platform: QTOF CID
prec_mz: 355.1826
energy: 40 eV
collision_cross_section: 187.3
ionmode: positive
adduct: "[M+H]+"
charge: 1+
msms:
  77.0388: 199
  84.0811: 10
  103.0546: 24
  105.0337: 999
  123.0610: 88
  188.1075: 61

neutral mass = 354.1744
fragments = 188.1075 C12H14NO+, 123.0610 C8H8F+, 105.0337 C7H5O+, 77.0388 C6H5+
diagnostic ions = 105.0337 = benzoyl; 77.0388 = phenyl
formula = C21H23FN2O2
smiles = C1(NC(=O)C(C)c2cccc(F)c2)CCN(C(=O)c2ccccc2)CC1
